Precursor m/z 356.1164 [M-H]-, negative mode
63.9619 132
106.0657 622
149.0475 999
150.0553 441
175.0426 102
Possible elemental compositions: C14H20ClF4N3O (+1.6 ppm), C19H20ClN3O2 (-2.0 ppm), C16H23NO6S (-2.6 ppm), C20H23NOS2 (+4.4 ppm); 37 CHNOPSFCl formulas within 5 ppm. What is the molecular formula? C16H23NO6S. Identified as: 4-[2-methoxy-2-(oxan-4-yl)ethanesulfonamido]-3-methylbenzoic acid. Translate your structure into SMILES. C(C(OC)C1CCOCC1)S(=O)(=O)Nc1ccc(C(=O)O)cc1C. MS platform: Orbitrap ID-X. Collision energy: NCE 60%.
